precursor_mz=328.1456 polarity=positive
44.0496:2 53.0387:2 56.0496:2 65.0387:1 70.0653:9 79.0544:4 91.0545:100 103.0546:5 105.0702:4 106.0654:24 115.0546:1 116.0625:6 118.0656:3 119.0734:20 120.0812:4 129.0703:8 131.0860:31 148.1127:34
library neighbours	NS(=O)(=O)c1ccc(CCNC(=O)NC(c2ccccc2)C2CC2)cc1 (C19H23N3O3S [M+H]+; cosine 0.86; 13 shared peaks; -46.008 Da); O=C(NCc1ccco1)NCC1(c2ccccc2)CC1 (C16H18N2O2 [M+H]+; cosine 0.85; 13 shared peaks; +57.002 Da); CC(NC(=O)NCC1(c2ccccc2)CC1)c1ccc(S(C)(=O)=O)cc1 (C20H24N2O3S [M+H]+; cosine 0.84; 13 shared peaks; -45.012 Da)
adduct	[M+H]+
formula	C18H18FN3O2
groups	amide, urea, benzene ring, aryl fluoride
smiles	NC(=O)c1cc(NC(=O)NC2(Cc3ccccc3)CC2)ccc1F
instrument	Orbitrap ID-X
collision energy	NCE 60%
